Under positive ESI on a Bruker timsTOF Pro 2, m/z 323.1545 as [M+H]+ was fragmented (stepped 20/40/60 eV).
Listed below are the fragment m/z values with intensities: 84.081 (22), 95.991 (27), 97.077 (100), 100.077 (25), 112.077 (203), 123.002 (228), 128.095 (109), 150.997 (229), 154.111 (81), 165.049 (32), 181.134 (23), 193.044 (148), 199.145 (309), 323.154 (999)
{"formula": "C15H22N4O2S", "rdbe": "7", "groups": "alcohol; tertiary amine; piperazine; thiophene", "smiles": "c1(-c2noc(CCCN3CCN(CCO)CC3)n2)cccs1"}
